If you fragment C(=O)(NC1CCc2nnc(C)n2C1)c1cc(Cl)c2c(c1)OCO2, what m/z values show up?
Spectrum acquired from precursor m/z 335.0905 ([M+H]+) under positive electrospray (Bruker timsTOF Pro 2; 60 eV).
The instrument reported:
peakList <- data.frame(mz = c(72.984, 78.034, 97.064, 99.000, 110.072, 134.072, 136.088, 154.990, 182.985),
  I = c(15, 12, 17, 98, 11, 8, 34, 100, 83))
Collision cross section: 179.9
